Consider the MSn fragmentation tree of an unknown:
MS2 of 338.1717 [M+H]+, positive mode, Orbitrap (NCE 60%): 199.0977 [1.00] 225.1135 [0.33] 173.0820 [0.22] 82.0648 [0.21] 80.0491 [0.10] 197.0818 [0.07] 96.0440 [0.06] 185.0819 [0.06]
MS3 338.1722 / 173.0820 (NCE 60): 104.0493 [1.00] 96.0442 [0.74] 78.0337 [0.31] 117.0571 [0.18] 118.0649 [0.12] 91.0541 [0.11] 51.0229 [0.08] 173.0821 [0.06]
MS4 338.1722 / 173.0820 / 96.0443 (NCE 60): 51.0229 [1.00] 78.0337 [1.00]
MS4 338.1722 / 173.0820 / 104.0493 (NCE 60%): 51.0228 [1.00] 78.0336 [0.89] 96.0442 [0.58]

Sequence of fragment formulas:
C17H20N7O+, minus C8H11N3O gives C9H9N4+
- Anyone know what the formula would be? C17H19N7O
- 2D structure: n1nc(-c2ccccn2)ccc1N1CCN(Cc2nc(C)no2)CC1
